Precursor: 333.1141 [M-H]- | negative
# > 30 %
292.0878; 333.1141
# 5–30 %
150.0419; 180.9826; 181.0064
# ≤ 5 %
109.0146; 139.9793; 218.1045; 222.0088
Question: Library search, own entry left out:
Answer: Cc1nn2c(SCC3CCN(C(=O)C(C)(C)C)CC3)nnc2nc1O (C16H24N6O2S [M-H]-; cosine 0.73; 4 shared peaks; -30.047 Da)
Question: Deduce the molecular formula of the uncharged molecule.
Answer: C14H18N6O2S
Question: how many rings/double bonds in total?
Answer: 9
Question: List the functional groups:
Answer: amide, thioether
Question: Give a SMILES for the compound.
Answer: Cc1nn2c(SCC(=O)NC(C3CC3)C3CC3)nnc2nc1O
Question: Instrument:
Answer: Bruker timsTOF Pro 2
Question: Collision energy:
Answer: 20 eV
Question: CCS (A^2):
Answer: 255.6
